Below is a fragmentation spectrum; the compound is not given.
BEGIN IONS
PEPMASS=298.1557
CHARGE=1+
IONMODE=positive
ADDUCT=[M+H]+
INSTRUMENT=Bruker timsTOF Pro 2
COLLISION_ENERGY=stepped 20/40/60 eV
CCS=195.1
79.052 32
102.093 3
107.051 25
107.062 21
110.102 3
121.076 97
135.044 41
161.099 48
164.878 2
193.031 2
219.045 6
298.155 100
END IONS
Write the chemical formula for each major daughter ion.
121.076 C7H9N2+; 107.062 C6H7N2+; 107.051 C7H7O+
Going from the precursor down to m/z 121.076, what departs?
C10H11NO2
Which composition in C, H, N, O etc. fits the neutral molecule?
C17H19N3O2
Substance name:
4-{[4-(pyridin-2-yl)piperazin-1-yl]methyl}benzoic acid
Output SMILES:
O=C(O)c1ccc(CN2CCN(c3ccccn3)CC2)cc1
